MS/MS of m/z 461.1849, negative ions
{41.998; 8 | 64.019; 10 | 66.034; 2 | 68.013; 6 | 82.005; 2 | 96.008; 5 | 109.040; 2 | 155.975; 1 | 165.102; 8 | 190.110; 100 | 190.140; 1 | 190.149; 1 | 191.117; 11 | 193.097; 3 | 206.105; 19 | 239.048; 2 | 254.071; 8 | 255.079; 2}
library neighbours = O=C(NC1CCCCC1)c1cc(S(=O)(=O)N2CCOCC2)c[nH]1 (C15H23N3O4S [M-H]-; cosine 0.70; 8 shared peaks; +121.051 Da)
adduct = [M-H]-
formula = C22H30N4O5S
diagnostic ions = 41.998 = cyanate
groups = amide, sulfonamide, piperidine, furan
smiles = O=C(NCc1ccco1)C1CCCN(S(=O)(=O)c2c[nH]c(C(=O)N3CCCCCC3)c2)C1
name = 1-{[5-(AZEPANE-1-CARBONYL)-1H-PYRROL-3-YL]SULFONYL}-N-[(FURAN-2-YL)METHYL]PIPERIDINE-3-CARBOXAMIDE
instrument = Orbitrap ID-X
collision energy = 60% (normalized)
